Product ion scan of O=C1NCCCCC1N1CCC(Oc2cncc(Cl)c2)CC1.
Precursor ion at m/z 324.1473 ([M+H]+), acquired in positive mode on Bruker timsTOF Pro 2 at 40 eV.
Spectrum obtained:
84.0814:999[C5H10N+] 98.0969:350[C6H12N+] 141.1027:233[C7H13N2O+] 167.1547:135[C10H19N2+] 195.1495:123[C11H19N2O+] 113.1077:105[C6H13N2+] 124.1125:97[C8H14N+] 86.0971:95[C5H12N+] 112.0761:66[C6H10NO+] 130.0059:58[C5H5ClNO+] 82.0657:47[C5H8N+] 138.1281:39[C9H16N+] 96.0813:37[C6H10N+] 122.0972:29[C8H12N+] 150.1280:27[C10H16N+] 70.0660:23[C4H8N+] 251.0954:22[C13H16ClN2O+] 213.0799:21[C10H14ClN2O+]
